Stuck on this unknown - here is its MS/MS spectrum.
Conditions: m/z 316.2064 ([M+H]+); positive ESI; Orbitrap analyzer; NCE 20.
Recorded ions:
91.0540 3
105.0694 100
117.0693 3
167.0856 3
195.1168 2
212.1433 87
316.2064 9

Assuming [M+H]+, what neutral mass results? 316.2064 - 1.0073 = 315.1991 Da.
At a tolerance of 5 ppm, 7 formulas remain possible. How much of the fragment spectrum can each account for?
C23H25N +1.3 ppm, 100%
C20H26FNO -2.3 ppm, 100%
C13H23F2N7 +2.6 ppm, 99%
C15H29N3O2S +3.4 ppm, 52%
Tie-break: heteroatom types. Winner C23H25N (+1.3 ppm, RDBE 12); runner-up C20H26FNO needs more element kinds.
Assign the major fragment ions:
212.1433 C15H18N+, loss of C8H8
105.0694 C8H9+, loss of C15H17N
This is fendiline (C23H25N): c1(C(CCNC(C)c2ccccc2)c2ccccc2)ccccc1
What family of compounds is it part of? Benzene and substituted derivatives / Diphenylmethanes
